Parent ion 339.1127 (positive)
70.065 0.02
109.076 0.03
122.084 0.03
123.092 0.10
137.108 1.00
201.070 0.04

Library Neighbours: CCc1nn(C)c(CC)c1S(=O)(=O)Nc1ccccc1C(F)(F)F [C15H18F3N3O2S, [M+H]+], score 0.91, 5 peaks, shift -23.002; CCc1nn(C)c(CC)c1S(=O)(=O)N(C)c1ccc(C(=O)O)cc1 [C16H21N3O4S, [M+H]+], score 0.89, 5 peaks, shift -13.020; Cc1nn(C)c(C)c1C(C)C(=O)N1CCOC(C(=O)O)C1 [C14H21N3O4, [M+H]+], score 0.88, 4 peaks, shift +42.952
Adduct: [M+H]+
Candidate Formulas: C10H21ClF2N2O6 (-0.6 ppm), C14H18N4O4S (+1.6 ppm), C14H18F4N2OS (-6.4 ppm), C14H23FO4S2 (+9.6 ppm); 82 CHNOPSFCl formulas within 10 ppm
Formula: C14H18N4O4S
Smiles: CCc1nn(C)c(CC)c1S(=O)(=O)Nc1ccc([N+](=O)[O-])cc1
Instrument: Bruker timsTOF Pro 2
Collision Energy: 40 eV
Ccs: 179.1
